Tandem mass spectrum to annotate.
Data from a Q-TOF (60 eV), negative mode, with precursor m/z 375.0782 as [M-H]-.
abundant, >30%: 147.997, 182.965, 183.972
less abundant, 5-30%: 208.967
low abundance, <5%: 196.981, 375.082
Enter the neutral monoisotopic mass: 376.0858
Ion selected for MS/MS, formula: C18H17Cl2N4O-
What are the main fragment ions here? 208.967 C9H3Cl2N2-, 183.972 C8H4Cl2N-, 182.965 C8H3Cl2N-, 147.997 C8H3ClN-
Looking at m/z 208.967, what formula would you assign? C9H3Cl2N2-
m/z 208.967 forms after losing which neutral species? C9H14N2O
Predicted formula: C18H18Cl2N4O
Sum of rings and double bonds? 11
What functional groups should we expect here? amide, benzene ring, indole, pyrrolidine, pyrazole, aryl chloride
Molecular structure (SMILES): C1CCN(C(=O)c2[nH]c3ccc(Cl)cc3c2Cl)C1c1cn(C)nc1C
